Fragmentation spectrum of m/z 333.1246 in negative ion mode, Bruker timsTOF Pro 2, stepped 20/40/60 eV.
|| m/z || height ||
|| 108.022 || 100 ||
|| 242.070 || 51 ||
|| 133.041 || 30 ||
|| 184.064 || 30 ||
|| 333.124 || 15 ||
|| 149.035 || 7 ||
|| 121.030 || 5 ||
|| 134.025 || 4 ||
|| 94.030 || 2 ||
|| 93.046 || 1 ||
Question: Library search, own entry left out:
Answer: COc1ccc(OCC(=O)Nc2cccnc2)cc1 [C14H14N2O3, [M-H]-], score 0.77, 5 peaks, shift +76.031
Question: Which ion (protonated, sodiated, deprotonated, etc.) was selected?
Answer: [M-H]-
Question: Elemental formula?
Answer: C20H18N2O3
Question: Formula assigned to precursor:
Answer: C20H17N2O3-
Question: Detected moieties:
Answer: amide, benzene ring, pyridine
Question: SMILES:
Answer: O=C(COc1ccc(OCc2ccccc2)cc1)Nc1cccnc1
